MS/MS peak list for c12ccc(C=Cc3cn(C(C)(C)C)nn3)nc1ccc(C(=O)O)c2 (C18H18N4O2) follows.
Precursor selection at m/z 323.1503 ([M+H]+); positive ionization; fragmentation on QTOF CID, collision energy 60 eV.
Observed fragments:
- >30%: 167.073
- 5-30%: 166.066 [C12H8N+] / 211.064 / 172.041 [C10H6NO2+] / 193.076 / 128.050 [C9H6N+] / 101.040 / 212.072
- <5%: 140.062 / 187.064 / 165.058 [C12H7N+] / 116.050 / 195.092 / 139.055 [C11H7+] / 194.061 / 140.050 [C10H6N+]
Ion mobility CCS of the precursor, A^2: 188.0
